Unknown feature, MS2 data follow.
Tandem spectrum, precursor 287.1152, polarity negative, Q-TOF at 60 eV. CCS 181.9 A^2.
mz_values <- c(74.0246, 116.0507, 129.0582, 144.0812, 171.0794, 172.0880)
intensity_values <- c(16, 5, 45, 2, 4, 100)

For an [M-H]- ion, the uncharged species has mass 287.1152 + 1.0073 = 288.1225 Da.
How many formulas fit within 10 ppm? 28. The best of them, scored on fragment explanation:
C14H16N4O3 +0.8 ppm, 100%
C8H17N8O2P +4.4 ppm, 100%
C12H21N2O4P -4.9 ppm, 100%
C12H15F3N4O +9.3 ppm, 100%
Equal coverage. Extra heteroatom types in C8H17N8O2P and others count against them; C14H16N4O3 stands (+0.8 ppm, RDBE 9).
Candidate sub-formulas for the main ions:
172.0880 C10H10N3-, loss of C4H5NO3
74.0246 C2H4NO2-, loss of C12H11N3O; glycinate
Substructures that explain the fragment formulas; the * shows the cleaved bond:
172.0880 *n1nc(C)nc1-c1ccccc1C
74.0246 *NCC(=O)O
Structure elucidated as n1(CC(=O)NCC(=O)O)nc(C)nc1-c1ccccc1C; its formula is C14H16N4O3.
